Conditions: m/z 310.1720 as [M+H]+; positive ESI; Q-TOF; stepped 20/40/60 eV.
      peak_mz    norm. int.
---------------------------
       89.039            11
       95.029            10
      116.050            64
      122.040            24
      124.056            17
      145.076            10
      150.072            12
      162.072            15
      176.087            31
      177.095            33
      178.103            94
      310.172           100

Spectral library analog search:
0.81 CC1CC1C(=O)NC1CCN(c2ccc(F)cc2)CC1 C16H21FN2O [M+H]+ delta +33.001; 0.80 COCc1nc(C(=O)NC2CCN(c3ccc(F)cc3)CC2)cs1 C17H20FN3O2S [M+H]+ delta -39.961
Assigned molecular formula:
C19H20FN3
Peak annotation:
178.103 C11H13FN+; 177.095 C11H12FN+; 116.050 C8H6N+
Report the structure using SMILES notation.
N#Cc1ccc(CNCC2CCN(c3ccc(F)cc3)C2)cc1
